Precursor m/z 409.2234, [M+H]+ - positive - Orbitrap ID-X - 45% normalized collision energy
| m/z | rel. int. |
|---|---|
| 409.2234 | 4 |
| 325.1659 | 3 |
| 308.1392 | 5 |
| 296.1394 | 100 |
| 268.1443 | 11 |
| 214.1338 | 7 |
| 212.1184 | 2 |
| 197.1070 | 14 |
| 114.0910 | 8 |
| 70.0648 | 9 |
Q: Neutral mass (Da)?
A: 408.2161
Q: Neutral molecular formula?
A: C23H28N4O3
Q: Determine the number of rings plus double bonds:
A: 12
Q: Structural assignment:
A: O=C(C1CC(=O)N(C2CCOCC2)C1)N1CCC(c2ccc3cccnc3n2)CC1
